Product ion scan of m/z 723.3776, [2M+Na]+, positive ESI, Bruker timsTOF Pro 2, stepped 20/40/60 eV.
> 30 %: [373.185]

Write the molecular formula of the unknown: C17H26N4O4. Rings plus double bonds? 7.
